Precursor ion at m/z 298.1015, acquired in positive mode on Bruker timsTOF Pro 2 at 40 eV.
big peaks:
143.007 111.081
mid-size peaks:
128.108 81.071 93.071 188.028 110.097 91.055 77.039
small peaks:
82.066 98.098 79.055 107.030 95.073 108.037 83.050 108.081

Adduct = [M+H]+
Formula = C15H17ClFNO2
Smiles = O=C(Cc1cccc(Cl)c1F)NC1CC12CCOCC2
